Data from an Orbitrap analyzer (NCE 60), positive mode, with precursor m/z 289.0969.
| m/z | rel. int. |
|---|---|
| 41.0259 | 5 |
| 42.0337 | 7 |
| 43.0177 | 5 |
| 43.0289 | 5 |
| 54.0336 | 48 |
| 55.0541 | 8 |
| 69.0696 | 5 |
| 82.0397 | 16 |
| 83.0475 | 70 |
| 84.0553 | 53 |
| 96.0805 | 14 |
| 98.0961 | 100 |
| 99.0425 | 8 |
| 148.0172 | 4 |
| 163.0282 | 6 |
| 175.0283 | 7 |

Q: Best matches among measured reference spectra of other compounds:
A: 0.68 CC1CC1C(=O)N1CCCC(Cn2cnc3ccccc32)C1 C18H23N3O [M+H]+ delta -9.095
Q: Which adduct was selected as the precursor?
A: [M+H]+
Q: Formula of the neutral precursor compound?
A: C10H16N4O4S
Q: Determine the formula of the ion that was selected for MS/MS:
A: C10H17N4O4S+
Q: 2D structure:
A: Cn1nncc1S(=O)(=O)N1CCC(C)(C)C1C(=O)O
